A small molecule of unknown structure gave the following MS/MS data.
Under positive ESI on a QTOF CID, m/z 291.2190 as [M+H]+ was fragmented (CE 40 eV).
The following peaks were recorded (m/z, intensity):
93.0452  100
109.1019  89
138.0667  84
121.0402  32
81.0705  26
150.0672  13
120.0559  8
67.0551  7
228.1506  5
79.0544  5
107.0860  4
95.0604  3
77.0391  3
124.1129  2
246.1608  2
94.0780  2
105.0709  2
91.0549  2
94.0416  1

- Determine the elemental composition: C16H26N4O
- Annotated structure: Cc1nccc(C(=O)NCC2(N(C)C)CCCCCC2)n1
- Which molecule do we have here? N-{[1-(dimethylamino)cycloheptyl]methyl}-2-methylpyrimidine-4-carboxamide
